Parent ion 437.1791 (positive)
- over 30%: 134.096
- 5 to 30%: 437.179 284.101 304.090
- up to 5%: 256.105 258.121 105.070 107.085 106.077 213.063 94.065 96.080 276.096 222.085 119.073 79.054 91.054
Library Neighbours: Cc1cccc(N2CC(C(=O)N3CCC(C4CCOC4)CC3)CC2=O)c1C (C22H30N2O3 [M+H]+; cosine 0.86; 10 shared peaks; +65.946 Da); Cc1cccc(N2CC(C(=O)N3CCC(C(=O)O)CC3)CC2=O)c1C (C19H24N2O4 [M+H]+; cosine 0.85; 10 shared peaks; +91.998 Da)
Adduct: [M+H]+
Candidate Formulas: C12H30Cl2N8O5 (+0.5 ppm), C21H23F3N4O3 (-0.9 ppm), C22H28O9 (-3.5 ppm); 99 CHNOPSFCl formulas within 5 ppm
Formula: C21H23F3N4O3
Smiles: Cc1ccc(N2CC(C(=O)N3CCC(c4nnc(C(F)(F)F)o4)CC3)CC2=O)cc1C
Instrument: Orbitrap ID-X
Collision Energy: merged NCE 20/30/60
